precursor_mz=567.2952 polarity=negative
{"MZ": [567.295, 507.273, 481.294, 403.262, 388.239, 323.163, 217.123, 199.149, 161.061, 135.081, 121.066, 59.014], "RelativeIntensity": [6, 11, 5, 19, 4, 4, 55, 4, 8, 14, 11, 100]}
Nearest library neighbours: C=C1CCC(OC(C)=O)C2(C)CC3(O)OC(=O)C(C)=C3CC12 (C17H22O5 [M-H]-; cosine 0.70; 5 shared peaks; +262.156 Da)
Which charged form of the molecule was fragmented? [M-H]-
Suggest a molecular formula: C33H44O8
What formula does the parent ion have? C33H43O8-
Key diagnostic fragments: 59.014 = acetate or sugar cross-ring ion
Which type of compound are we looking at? Steroid esters
Assigned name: helvolic acid
Which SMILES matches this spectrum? O=C1C(OC(C)=O)C2C(C)C(=O)C=CC2(C)C2CCC3C(=C(CCC=C(C)C)C(=O)O)C(OC(C)=O)CC3(C)C12C
Name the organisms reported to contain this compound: Aspergillus fumigatus, Aspergillus terreus, among others
Instrument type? Orbitrap ID-X
Energy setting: stepped or merged NCE 20/30/60
